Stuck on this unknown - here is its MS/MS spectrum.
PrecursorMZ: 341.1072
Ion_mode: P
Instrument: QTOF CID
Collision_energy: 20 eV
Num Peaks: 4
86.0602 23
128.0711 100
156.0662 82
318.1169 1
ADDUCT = [M+H]+
PRECURSOR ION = C16H19ClFN2O3+
FRAGMENTS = 156.0662 C7H10NO3+; 128.0711 C6H10NO2+; 86.0602 C4H8NO+
FORMULA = C16H18ClFN2O3
GROUPS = amide, alcohol, benzene ring, pyrrolidine, aryl fluoride, aryl chloride
SMILES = c1(Cl)cc(F)cc2c1CCN(C(=O)C1CC(O)CN1C(C)=O)C2
